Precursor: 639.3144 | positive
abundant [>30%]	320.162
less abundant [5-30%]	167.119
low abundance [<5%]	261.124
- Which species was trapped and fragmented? [2M+H]+
- Monoisotopic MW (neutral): 319.1532
- So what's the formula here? C16H21N3O4
- SMILES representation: CNC(=O)C12CCOCC1CN(C(=O)c1cc(C)nc(O)c1)C2
- MS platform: Bruker timsTOF Pro 2
- Which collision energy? 40 eV
- CCS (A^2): 251.4
